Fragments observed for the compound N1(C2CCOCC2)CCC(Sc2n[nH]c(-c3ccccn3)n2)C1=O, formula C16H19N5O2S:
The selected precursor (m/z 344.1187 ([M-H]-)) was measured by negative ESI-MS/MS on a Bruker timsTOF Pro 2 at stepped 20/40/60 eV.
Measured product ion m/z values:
145.052	65	C7H5N4-
148.010	85
176.016	76
177.024	999	C7H5N4S-
344.119	489	C16H18N5O2S-
Ion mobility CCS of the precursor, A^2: 245.3
